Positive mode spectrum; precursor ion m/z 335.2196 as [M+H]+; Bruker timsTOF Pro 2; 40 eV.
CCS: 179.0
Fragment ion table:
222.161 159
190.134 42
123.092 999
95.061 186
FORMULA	C16H26N6O2
SMILES	CCn1cc(CCN2CC(OC)CC2c2n[nH]c(=O)n2CC)cn1
